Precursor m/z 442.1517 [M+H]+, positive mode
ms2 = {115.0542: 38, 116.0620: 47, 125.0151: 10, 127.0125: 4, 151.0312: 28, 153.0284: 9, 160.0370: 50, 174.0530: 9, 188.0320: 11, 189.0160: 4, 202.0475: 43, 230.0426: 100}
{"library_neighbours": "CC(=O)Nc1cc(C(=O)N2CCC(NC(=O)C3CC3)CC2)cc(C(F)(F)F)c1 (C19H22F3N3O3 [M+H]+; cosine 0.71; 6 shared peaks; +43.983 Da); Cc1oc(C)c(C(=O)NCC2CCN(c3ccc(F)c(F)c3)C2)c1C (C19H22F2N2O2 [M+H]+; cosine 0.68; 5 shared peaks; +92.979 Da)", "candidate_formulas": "C19H28ClF3NO3P (-0.7 ppm), C21H23ClF3N3O2 (+3.0 ppm), C16H30Cl2N5O3P (-4.3 ppm), C14H29ClN7O3PS (-7.8 ppm); 222 CHNOPSFCl formulas within 10 ppm", "formula": "C21H23ClF3N3O2", "fragments": "230.0426 C10H7F3NO2+, 202.0475 C9H7F3NO+, 160.0370 C7H5F3N+", "smiles": "c1cc(Cl)ccc1C(CNC(=O)c1cc(NC(C)=O)cc(C(F)(F)F)c1)CN(C)C", "instrument": "Bruker timsTOF Pro 2", "collision_energy": "60 eV", "ccs": "207.6"}
